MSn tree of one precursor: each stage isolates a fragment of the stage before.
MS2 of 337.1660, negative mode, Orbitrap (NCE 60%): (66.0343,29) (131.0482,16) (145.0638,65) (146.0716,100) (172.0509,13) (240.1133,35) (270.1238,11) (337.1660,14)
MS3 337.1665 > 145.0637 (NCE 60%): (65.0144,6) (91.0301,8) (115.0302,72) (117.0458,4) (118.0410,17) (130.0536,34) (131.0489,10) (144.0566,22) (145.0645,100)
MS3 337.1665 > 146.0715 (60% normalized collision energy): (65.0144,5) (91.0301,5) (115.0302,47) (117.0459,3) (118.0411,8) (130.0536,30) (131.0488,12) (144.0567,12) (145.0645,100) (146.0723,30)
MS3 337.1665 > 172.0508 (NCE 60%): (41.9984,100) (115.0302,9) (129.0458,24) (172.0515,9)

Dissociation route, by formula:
C19H21N4O2- -(C11H14NO2)-> C8H7N3-
C19H21N4O2- -(C11H13NO2)-> C8H8N3-
C19H21N4O2- -(C10H15NO)-> C9H6N3O-
ADDUCT: [M-H]-
FORMULA: C19H22N4O2
SMILES: C1COCCC1(CC(=O)Nc1ccc2nc(C)[nH]c2c1)n1cccc1
